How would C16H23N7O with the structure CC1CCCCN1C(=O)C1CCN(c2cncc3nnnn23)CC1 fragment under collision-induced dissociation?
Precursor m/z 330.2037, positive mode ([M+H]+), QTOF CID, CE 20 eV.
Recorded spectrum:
[100.1129, 24%] "C6H14N+", [148.0878, 12%], [175.0627, 13%], [175.0985, 53%], [194.1549, 21%] "C12H20NO+", [203.0935, 81%], [260.1775, 12%], [275.1870, 9%], [302.1978, 100%], [330.2046, 29%] "C16H24N7O+"
